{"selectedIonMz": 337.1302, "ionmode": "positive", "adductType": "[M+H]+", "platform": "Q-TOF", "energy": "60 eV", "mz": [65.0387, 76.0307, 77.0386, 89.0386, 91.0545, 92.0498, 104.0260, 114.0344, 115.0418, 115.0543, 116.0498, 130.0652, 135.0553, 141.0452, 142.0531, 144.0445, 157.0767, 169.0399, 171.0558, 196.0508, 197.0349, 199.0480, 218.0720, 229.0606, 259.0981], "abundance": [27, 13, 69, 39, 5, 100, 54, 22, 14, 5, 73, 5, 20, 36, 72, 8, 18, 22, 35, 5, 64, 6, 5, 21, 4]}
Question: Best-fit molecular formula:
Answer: C18H16N4O3
Question: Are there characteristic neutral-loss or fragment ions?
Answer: 77.0386 = phenyl
Question: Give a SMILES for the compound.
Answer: c1(NC(=O)c2cc(C(=O)OC)nn2-c2ccccc2)cccc(C)n1
